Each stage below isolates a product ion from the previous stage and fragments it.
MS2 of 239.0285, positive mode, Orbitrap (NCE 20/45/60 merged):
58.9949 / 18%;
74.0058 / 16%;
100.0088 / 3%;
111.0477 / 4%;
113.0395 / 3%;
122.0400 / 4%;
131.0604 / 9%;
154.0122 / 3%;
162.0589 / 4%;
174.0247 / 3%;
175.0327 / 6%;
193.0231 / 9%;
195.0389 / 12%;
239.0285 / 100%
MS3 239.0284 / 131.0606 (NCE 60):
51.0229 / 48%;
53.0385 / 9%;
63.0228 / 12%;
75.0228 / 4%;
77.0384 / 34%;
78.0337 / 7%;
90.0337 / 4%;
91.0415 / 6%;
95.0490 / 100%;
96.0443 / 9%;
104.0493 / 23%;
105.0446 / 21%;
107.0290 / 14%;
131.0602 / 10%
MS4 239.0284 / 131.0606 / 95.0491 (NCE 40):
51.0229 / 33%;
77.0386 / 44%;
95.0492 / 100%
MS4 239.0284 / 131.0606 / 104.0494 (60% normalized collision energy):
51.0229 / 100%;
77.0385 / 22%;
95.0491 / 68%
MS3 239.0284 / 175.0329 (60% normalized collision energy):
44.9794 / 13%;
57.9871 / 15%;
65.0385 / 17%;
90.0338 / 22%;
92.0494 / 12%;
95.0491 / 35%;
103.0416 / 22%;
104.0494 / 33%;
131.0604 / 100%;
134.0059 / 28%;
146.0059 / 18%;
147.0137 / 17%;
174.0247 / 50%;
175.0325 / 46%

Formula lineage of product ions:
C10H8FN2O2S+, minus CHFO2 gives C9H7N2S+
adduct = [M+H]+
formula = C10H7FN2O2S
smiles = O=C(O)c1ccc(Nc2nccs2)cc1F
